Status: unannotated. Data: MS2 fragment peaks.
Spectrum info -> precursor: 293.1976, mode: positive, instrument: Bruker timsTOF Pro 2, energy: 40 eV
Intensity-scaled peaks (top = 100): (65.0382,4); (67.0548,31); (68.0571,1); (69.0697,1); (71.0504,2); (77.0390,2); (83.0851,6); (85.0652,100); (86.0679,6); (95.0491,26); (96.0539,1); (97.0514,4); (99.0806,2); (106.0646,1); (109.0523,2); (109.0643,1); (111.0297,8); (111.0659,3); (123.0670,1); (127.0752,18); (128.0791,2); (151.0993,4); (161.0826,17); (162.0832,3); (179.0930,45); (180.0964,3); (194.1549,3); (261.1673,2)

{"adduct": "[M+H]+", "formula": "C15H24N4O2", "smiles": "COCCC1(C(=O)Nc2ncn(C3CCCCC3)n2)CC1"}
